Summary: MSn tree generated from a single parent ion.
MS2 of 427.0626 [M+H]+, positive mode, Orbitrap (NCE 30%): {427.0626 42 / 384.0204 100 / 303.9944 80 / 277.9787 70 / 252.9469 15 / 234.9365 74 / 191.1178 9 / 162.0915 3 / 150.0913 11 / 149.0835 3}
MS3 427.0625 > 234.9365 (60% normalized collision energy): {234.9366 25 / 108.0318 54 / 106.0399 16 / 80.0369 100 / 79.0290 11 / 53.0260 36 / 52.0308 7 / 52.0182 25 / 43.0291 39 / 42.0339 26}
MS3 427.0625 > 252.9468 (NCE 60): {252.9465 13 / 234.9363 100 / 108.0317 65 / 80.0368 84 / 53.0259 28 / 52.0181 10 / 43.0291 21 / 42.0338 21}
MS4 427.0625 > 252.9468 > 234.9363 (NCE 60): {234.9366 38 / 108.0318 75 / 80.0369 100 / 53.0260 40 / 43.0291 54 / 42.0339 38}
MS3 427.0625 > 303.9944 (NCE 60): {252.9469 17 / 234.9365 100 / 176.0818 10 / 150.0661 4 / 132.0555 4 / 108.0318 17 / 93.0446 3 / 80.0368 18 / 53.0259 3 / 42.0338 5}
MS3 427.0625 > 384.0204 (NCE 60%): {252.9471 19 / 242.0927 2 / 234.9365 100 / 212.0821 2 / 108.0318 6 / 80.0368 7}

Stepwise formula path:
C16H20IN4O2+ -(C11H16N2O)-> C5H4IN2O+
C16H20IN4O2+ -(C7H9NO)-> C9H11IN3O+
C16H20IN4O2+ -(C2H5N)-> C14H15IN3O2+
{"formula": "C16H19IN4O2", "smiles": "COc1ccccc1N1CCN(C(=O)c2c(I)cnn2C)CC1"}
